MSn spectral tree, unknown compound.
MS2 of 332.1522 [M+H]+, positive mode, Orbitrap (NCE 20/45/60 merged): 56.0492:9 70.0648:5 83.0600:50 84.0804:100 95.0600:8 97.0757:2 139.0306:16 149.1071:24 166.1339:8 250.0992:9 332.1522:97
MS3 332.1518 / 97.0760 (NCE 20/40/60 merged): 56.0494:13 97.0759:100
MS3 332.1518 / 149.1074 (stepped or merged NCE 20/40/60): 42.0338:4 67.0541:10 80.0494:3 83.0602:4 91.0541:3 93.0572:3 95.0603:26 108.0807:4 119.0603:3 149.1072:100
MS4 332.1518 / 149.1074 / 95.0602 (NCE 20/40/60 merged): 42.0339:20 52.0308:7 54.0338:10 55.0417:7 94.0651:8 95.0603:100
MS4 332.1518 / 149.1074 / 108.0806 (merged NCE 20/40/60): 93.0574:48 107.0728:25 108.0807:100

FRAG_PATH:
C18H23ClN3O+, minus C13H14ClNO gives C5H9N2+
C18H23ClN3O+, minus C9H10ClNO gives C9H13N2+, minus C4H6 gives C5H7N2+
C18H23ClN3O+, minus C9H10ClNO gives C9H13N2+, minus C2H3N gives C7H10N+
Based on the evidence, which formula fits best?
C18H22ClN3O
SMILES:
Cn1nccc1C1CCCCN1C(=O)CCc1cccc(Cl)c1
